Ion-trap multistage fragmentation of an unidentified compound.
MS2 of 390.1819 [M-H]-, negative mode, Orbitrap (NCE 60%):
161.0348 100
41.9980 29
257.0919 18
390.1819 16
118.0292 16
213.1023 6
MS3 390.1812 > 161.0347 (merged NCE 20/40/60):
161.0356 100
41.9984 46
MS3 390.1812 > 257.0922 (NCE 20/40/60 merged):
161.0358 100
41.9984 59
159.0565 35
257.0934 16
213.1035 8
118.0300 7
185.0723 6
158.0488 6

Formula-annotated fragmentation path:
C23H24N3O3- -(C15H19NO)-> C8H5N2O2-
formula	C23H25N3O3
name	ETHYL 2-(4-{[(1-METHYL-1,3,4,6-TETRAHYDRO-5H-AZEPINO[5,4,3-CD]INDOL-5-YL)CARBONYL]AMINO}PHENYL)ACETATE
smiles	CCOC(=O)Cc1ccc(NC(=O)N2CCc3cn(C)c4cccc(c34)C2)cc1
